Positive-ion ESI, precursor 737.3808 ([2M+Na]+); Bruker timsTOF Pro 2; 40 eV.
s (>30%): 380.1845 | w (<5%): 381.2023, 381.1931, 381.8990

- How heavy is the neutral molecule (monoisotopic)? 357.1965
- Chemical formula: C19H24FN5O
- What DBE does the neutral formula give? 10
